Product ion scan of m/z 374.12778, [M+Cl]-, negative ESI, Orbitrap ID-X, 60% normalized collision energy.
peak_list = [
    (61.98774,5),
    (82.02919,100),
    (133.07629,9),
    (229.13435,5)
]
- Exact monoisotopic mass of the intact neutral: 339.1583
- Molecular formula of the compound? C19H21N3O3
- What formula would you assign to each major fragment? 229.13435 C14H17N2O-; 82.02919 C4H4NO-
- Please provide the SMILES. Cc1oncc1C(=O)Nc1ccc2c(c1)N(C(=O)C1CCCC1)CC2
